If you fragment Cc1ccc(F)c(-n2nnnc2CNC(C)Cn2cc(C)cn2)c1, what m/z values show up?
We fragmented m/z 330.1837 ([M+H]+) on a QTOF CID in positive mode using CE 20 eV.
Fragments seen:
s above 30% of base peak: m/z 152.1190
m 5-30%: m/z 70.0651
w below 5%: m/z 83.0602,123.0921,330.1829
Collision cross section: 178.6
